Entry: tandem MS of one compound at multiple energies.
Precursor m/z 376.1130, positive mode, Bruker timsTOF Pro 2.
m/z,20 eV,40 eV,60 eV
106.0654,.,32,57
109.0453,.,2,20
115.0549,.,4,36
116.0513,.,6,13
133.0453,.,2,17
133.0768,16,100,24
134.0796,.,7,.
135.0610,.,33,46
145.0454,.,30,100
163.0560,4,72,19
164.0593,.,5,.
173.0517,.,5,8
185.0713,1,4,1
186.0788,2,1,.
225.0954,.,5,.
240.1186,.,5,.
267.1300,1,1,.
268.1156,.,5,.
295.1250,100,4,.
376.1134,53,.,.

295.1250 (C18H16FN2O+) is most intense at low collision energy but is overtaken by 145.0454 (C10H6F+) at high collision energy.
adduct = [M+H]+
formula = C18H18FN3O3S
smiles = NS(=O)(=O)N1CCc2ccc(NC(=O)C3CC3c3ccccc3F)cc21
